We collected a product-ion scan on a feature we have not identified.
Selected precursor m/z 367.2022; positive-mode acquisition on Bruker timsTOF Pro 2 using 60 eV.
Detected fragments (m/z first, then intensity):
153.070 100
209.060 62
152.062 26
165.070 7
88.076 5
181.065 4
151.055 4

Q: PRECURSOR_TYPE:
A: [M+H]+
Q: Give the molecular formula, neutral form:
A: C22H26N2O3
Q: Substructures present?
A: amide; tertiary amine; benzene ring; morpholine; furan
Q: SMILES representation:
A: Cc1c(C(=O)NCC(C)(C)N2CCOCC2)oc2c1ccc1ccccc12
